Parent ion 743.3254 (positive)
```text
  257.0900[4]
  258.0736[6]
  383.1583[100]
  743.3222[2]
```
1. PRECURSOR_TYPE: [2M+Na]+
2. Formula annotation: C19H24N2O5
3. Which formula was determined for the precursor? C38H48N4NaO10+
4. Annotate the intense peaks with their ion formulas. 383.1583 C19H24N2NaO5+, 258.0736 C12H13NNaO4+, 257.0900 C12H14N2NaO3+
5. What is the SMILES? COc1ccc(N2CC(C(=O)NC3(CC(=O)O)CCCC3)CC2=O)cc1
6. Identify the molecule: 2-{1-[1-(4-methoxyphenyl)-5-oxopyrrolidine-3-amido]cyclopentyl}acetic acid
7. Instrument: Bruker timsTOF Pro 2
8. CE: stepped 20/40/60 eV
9. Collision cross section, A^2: 262.1
